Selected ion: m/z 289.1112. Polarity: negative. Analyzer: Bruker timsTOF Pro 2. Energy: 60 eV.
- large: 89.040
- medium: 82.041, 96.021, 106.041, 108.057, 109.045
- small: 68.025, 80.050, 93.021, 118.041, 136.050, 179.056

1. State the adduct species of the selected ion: [M-H]-
2. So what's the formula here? C14H15FN4O2
3. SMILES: Cc1cccc(C(=O)NC2CCOC2c2ncn[nH]2)c1F
4. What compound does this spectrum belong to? 2-fluoro-3-methyl-N-[(2R,3S)-2-(1H-1,2,4-triazol-5-yl)oxolan-3-yl]benzamide
